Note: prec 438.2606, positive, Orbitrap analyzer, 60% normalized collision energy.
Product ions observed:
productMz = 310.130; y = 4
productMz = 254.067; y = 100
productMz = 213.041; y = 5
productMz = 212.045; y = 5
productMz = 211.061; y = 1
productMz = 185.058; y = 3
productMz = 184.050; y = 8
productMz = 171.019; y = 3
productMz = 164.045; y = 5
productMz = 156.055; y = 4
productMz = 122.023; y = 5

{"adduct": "[M+H]+", "candidate_formulas": "C15H35N9O4S (+0.1 ppm), C23H31N7O2 (-1.4 ppm), C31H32FN (+3.3 ppm), C16H36N7O5P (+4.0 ppm), C17H35F4N3O5 (+4.7 ppm); 37 CHNOPSFCl formulas within 5 ppm", "formula": "C23H31N7O2", "fragments": "254.067 C12H8N5O2+, 184.050 C10H6N3O+, 156.055 C9H6N3+", "class": "Organoheterocyclic compounds > Pyridines and derivatives > Pyrazolylpyridines", "smiles": "CCCN1CCN(C(=O)c2cnn(-c3cc(-c4nc(C(C)(C)C)no4)ccn3)c2C)CC1"}
